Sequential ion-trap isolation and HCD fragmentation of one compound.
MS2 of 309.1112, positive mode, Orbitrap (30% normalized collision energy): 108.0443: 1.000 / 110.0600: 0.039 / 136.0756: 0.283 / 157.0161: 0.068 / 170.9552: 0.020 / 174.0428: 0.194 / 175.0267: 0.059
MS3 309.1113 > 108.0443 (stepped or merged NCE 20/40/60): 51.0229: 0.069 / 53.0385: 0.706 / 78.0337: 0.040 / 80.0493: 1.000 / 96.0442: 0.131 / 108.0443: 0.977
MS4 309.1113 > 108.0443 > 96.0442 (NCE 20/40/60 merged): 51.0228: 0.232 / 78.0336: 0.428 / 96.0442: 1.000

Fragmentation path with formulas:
C14H18ClN4O2+ -(C8H12ClN3O)-> C6H6NO+ -(C)-> C5H6NO+
Adduct	[M+H]+
Formula	C14H17ClN4O2
Smiles	CCOc1ncccc1CNC(=O)c1nn(CC)cc1Cl
Name	4-CHLORO-N-[(2-ETHOXYPYRIDIN-3-YL)METHYL]-1-ETHYL-1H-PYRAZOLE-3-CARBOXAMIDE
